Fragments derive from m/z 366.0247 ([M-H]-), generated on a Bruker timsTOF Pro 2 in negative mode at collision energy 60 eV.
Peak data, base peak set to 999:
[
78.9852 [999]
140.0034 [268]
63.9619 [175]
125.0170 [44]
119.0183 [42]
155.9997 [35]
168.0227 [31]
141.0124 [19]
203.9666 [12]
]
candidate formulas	C13H18ClNO5S2 (+1.3 ppm), C9H12Cl2FN9S (+6.1 ppm), C16H10N5O2PS (+7.3 ppm), C9H16Cl2FN3O7 (-8.1 ppm), C15H12ClFN3O3P (+8.4 ppm); 146 CHNOPSFCl formulas within 10 ppm
formula	C13H18ClNO5S2
fragments	125.0170 C7H6Cl-, 78.9852 CH3O2S-, 63.9619 O2S-
rdbe	5
smiles	c1(OC)cc(C)c(S(=O)(=O)NCC2(S(C)(=O)=O)CC2)cc1Cl
